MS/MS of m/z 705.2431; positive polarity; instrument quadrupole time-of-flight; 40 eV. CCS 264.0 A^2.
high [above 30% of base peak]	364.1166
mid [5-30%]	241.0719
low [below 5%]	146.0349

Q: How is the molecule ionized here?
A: [2M+Na]+
Q: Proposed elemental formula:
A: C19H19NO5
Q: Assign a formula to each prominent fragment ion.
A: 364.1166 C19H19NNaO5+
Q: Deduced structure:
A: COc1ccc(OCC(=O)N(Cc2ccco2)Cc2ccco2)cc1
